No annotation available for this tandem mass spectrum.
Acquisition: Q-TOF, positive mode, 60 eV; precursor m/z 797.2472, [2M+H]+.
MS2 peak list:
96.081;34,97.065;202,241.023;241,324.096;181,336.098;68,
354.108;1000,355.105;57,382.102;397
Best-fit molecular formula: C17H17F3N4O4
Enter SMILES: NC(=O)C1(CNC(=O)c2cccc(-c3noc(C(F)(F)F)n3)c2)CCOCC1
